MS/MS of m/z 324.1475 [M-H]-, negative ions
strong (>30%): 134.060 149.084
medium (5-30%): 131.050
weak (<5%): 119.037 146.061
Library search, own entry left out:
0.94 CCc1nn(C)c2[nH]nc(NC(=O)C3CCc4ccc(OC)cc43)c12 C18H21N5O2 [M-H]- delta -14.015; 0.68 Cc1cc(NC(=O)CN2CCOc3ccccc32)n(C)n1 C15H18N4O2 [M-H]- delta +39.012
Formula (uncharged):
C17H19N5O2
What's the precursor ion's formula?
C17H18N5O2-
2D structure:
CCc1nn(C)c2n[nH]c(NC(=O)C3CCc4cccc(O)c43)c12
What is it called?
N-{4-ethyl-6-methyl-1H,6H-[1,2]diazolo[3,4-c]pyrazol-3-yl}-7-hydroxy-2,3-dihydro-1H-indene-1-carboxamide
Which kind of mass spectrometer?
Bruker timsTOF Pro 2
CE:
40 eV
CCS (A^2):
182.9
